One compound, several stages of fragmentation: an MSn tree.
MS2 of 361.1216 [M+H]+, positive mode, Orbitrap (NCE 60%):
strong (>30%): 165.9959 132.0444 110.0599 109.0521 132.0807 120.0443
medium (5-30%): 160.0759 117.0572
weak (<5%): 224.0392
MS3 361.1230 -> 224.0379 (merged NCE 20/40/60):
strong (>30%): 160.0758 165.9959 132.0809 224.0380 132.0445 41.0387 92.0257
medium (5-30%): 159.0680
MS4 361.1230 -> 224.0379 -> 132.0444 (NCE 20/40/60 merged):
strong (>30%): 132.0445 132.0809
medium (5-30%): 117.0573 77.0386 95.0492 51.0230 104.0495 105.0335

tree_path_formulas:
C18H21N2O4S+ -(C8H11NO)-> C10H10NO3S+ -(C2H4O2S)-> C8H6NO+
Formula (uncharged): C18H20N2O4S. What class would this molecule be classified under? Benzene and substituted derivatives / Anilides. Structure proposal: C(=O)(Nc1ccccc1OCC)c1ccccc1NS(=O)(=O)C1CC1.
